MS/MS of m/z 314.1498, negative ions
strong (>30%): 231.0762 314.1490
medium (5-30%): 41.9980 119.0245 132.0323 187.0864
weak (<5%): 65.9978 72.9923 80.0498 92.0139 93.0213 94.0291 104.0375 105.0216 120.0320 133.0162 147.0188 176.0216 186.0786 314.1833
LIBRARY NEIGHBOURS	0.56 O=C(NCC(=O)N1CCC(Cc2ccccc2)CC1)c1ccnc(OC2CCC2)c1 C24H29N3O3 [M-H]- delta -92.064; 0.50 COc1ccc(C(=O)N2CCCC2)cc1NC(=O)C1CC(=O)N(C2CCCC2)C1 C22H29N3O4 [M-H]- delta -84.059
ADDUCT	[M-H]-
CANDIDATE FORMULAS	C11H22N7O2P (-0.6 ppm), C10H18FN9O2 (+1.0 ppm), C15H23F2N3S (-3.2 ppm), C17H21N3O3 (-3.9 ppm); 17 CHNOPSFCl formulas within 5 ppm
FORMULA	C17H21N3O3
FRAGMENTS	231.0762 C12H11N2O3-, 132.0323 C7H4N2O-, 119.0245 C6H3N2O-
DIAGNOSTIC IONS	41.9980 = cyanate
SMILES	CC(C)(C)c1cc(NC(=O)c2ccnc(OCC3CC3)c2)on1
INSTRUMENT	Orbitrap ID-X, MSn scans merged into one pseudo-MS2
COLLISION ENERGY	stepped or merged NCE 20/40/45/60
